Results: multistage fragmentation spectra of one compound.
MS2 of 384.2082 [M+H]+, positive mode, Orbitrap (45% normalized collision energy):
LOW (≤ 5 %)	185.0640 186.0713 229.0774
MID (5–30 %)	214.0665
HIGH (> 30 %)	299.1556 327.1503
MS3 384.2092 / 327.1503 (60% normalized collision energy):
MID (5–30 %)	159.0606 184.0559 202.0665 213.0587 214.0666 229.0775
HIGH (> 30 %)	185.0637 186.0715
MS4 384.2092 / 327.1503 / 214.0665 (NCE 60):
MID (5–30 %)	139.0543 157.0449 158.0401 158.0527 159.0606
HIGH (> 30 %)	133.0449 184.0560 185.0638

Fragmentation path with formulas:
C22H27FN3O2+, minus C3H7N gives C19H20FN2O2+, minus C6H11NO gives C13H9FNO+
1. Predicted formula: C22H26FN3O2
2. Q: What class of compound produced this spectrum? Pyridines and derivatives / Phenylpyridines
3. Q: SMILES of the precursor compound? Cc1c(F)cc(C(=O)NC2CC2)cc1-c1ccc(C(=O)NCC(C)(C)C)cn1
4. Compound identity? Losmapimod
